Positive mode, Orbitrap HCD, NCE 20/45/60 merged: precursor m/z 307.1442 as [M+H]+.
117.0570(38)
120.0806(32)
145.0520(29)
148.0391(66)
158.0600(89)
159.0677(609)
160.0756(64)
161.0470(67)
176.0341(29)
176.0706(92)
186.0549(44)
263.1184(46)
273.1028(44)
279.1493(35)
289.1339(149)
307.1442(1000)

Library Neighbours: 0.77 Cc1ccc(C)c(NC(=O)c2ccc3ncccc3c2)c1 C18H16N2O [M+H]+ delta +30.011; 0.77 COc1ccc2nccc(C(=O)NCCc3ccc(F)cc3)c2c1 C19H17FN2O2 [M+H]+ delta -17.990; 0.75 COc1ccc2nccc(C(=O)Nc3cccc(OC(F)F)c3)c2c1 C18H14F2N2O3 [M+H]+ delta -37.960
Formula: C19H18N2O2
Smiles: CCc1ccccc1NC(=O)c1ccnc2ccc(OC)cc12
